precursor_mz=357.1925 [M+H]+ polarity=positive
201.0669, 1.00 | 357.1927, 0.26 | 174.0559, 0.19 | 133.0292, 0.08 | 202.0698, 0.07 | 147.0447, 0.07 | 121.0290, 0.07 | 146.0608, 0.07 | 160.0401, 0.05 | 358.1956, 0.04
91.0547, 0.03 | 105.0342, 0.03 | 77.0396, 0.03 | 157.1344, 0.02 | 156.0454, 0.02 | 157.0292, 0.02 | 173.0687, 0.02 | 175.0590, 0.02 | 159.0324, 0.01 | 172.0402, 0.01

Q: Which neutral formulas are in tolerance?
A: C19H24N4O3 (+1.1 ppm), C13H30Cl2N6O (-1.7 ppm), C16H25FN4O4 (-2.1 ppm); 52 CHNOPSFCl formulas within 10 ppm
Q: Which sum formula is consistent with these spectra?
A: C19H24N4O3
Q: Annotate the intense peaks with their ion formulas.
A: 201.0669 C11H9N2O2+; 174.0559 C10H8NO2+; 160.0401 C9H6NO2+; 147.0447 C9H7O2+; 146.0608 C9H8NO+; 133.0292 C8H5O2+; 121.0290 C7H5O2+; 91.0547 C7H7+
Q: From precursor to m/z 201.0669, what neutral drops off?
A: C8H16N2O
Q: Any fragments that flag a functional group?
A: 105.0342 = benzoyl, 77.0396 = phenyl
Q: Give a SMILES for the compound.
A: Cn1cc(Oc2ccccc2C(=O)N2CCN(C3CCOC3)CC2)cn1
Q: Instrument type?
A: Bruker timsTOF Pro 2
Q: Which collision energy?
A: 20/40/60 eV combined
Q: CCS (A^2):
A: 180.2
